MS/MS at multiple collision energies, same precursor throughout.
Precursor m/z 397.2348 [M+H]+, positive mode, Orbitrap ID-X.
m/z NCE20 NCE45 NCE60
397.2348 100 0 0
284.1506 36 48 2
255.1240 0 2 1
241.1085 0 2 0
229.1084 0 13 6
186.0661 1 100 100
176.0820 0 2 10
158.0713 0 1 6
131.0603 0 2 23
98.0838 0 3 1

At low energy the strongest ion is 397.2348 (C21H29N6O2+), but at high energy 186.0661 (C10H8N3O+) outgrows it.
Q: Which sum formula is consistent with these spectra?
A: C21H28N6O2
Q: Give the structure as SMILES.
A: n1cnc(NC)c2ccc(C(=O)N3CCN(CC(=O)N4CCCCC4)CC3)cc12
